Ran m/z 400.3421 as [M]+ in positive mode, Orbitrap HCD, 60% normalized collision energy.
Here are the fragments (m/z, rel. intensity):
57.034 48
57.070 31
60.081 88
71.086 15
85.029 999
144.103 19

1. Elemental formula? C23H46NO4+
2. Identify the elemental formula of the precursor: C23H46NO4+
3. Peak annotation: 85.029 C4H5O2+, 60.081 C3H10N+, 57.070 C4H9+, 57.034 C3H5O+
4. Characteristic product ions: 85.029 = acylcarnitine marker; 60.081 = protonated trimethylamine; 57.070 = butyl cation
5. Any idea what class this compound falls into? Fatty Acyls / Fatty acid esters
6. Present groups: carboxylic acid, ester, quaternary ammonium, long alkyl chain
7. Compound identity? Palmitoylcarnitine
8. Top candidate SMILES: CCCCCCCCCCCCCCCC(=O)OC(CC(=O)O)C[N+](C)(C)C
9. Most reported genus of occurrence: Homo
